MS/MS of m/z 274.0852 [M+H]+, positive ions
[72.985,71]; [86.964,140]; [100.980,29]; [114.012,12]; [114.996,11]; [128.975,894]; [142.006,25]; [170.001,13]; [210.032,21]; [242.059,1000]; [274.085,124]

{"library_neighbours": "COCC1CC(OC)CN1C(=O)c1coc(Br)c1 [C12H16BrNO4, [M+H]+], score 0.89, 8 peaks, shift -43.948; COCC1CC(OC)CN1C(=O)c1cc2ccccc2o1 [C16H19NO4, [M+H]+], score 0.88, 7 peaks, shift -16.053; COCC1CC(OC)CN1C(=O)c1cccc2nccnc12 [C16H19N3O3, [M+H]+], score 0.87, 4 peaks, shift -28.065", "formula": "C12H16ClNO4", "fragments": "242.059 C11H13ClNO3+, 128.975 C5H2ClO2+, 72.985 C3H2Cl+", "neutral_losses": "CH4O (methanol) to 242.059", "smiles": "COCC1CC(OC)CN1C(=O)c1ccoc1Cl", "instrument": "Bruker timsTOF Pro 2", "collision_energy": "20/40/60 eV combined"}
